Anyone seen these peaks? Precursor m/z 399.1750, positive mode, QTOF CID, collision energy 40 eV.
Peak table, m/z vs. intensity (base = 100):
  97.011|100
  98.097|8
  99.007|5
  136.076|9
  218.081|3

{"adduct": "[M+H]+", "fragments": "136.076 C8H10NO+; 98.097 C6H12N+; 97.011 C5H5S+", "formula": "C22H26N2O3S", "groups": "amide; lactam; methoxy; benzene ring; thiophene", "smiles": "COc1ccc(N(Cc2cccs2)C(=O)C2CC(=O)N(C3CCCC3)C2)cc1", "name": "1-cyclopentyl-N-(4-methoxyphenyl)-5-oxo-N-[(thiophen-2-yl)methyl]pyrrolidine-3-carboxamide"}
